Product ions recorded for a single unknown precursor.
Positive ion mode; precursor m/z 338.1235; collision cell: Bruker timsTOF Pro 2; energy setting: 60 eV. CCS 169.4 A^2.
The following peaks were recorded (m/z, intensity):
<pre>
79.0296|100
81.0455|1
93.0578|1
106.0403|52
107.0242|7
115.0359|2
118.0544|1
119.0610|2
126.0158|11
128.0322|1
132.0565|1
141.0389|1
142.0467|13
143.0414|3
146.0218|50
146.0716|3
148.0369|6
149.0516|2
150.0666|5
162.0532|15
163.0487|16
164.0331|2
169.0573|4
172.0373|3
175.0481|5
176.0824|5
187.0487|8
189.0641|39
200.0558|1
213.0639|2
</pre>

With [M+H]+ as the ion type, we get M = 338.1235 - 1.0073 = 337.1162.
Accurate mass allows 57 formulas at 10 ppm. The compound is C15H14F3N5O (+3.5 ppm, 10 rings plus double bonds).
Key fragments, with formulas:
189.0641 C8H8F3N2+, loss of C7H7N3O
187.0487 C8H6F3N2+, loss of C7H9N3O
163.0487 C6H6F3N2+, loss of C9H9N3O
146.0218 C6H3F3N+, loss of C9H12N4O
107.0242 C5H3N2O+, loss of C10H12F3N3
106.0403 C5H4N3+, loss of C10H11F3N2O
79.0296 C4H3N2+, loss of C11H12F3N3O
Final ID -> O=C(c1cnccn1)N1CCN(c2ccc(C(F)(F)F)cn2)CC1 | C15H14F3N5O
